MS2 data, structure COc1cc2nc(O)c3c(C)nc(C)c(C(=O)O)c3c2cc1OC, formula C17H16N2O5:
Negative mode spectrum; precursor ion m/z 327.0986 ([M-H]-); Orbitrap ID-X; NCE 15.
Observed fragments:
+ (up to 5%):
251.0811
++ (5 to 30%):
225.1018, 327.0963
+++ (over 30%):
223.0860, 253.0965, 283.1068
